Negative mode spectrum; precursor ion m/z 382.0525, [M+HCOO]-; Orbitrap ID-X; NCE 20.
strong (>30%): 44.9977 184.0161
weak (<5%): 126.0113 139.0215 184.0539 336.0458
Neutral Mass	337.0539
Formula	C16H16ClNO3S
Smiles	CC(=O)c1ccc(CCNC(=O)COc2ccc(Cl)cc2)s1
